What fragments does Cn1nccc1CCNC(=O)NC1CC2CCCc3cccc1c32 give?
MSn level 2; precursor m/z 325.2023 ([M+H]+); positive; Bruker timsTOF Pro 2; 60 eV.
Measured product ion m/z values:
157.102;31
155.086;5
152.082;2
142.078;37
141.071;12
129.070;100
128.062;31
127.055;7
116.062;19
115.055;32
109.076;62
97.076;6
95.061;3
91.055;9
83.060;2
82.065;5
81.044;3
68.050;3
CCS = 181.4
